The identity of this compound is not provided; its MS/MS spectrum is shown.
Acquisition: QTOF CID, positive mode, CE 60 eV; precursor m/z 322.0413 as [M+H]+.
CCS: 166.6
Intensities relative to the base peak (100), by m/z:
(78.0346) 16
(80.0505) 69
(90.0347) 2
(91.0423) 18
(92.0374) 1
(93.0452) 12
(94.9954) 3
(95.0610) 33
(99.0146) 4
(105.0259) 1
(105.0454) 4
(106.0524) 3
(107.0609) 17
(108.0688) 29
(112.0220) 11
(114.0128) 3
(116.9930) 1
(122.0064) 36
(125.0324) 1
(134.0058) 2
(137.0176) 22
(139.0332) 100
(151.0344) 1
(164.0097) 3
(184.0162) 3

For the [M+H]+ case the neutral comes to 322.0413 - 1.0073 = 321.0340 Da.
Taking C10H10F3N5S2 from the 81 candidates at 10 ppm (+3.3 ppm error, RDBE 7).
Reading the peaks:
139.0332 C6H7N2S+, loss of C4H4F3N3S
137.0176 C6H5N2S+, loss of C4H6F3N3S
122.0064 C6H4NS+, loss of C4H7F3N4S
107.0609 C6H7N2+, loss of C4H4F3N3S2
105.0454 C6H5N2+, loss of C4H6F3N3S2
95.0610 C5H7N2+, loss of C5H4F3N3S2
93.0452 C5H5N2+, loss of C5H6F3N3S2
80.0505 C5H6N+, loss of C5H5F3N4S2
78.0346 C5H4N+, loss of C5H7F3N4S2
Final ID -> Nc1cccc(CSc2nnc(NCC(F)(F)F)s2)n1 | C10H10F3N5S2
